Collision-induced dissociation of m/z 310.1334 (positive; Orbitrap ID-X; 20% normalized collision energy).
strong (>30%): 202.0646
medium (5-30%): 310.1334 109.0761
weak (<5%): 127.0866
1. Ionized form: [M+H]+
2. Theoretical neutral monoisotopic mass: 309.1259
3. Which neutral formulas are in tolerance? C13H25ClNO3P (+0.2 ppm), C13H19N5O2S (+0.6 ppm), C12H21ClFN3O3 (+1.9 ppm), C10H17F2N5O4 (+4.1 ppm); 17 CHNOPSFCl formulas within 5 ppm
4. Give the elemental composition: C13H19N5O2S
5. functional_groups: sulfonamide, imidazole, pyrazole
6. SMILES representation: CCc1cc(CNS(=O)(=O)c2cn3c(n2)CCCC3)[nH]n1
